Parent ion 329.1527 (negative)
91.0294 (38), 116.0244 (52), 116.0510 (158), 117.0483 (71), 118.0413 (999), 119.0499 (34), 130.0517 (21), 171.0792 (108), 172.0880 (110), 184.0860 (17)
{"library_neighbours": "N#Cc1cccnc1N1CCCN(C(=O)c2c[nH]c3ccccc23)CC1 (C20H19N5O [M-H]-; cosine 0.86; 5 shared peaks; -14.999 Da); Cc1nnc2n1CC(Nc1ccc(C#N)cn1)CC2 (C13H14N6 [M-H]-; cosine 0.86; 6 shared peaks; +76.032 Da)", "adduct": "[M-H]-", "candidate_formulas": "C19H18N6 (+2.1 ppm), C12H28Cl2N4O2 (+3.2 ppm), C11H22N8O2S (+4.0 ppm), C12H27FN2O5S (-7.6 ppm), C14H26F3O3P (+8.5 ppm); 46 CHNOPSFCl formulas within 10 ppm", "formula": "C19H18N6", "smiles": "N#Cc1cccnc1NC1CCc2nnc(Cc3ccccc3)n2C1", "name": "2-({3-benzyl-5H,6H,7H,8H-[1,2,4]triazolo[4,3-a]pyridin-6-yl}amino)pyridine-3-carbonitrile", "instrument": "Bruker timsTOF Pro 2", "collision_energy": "60 eV", "ccs": "183.6"}
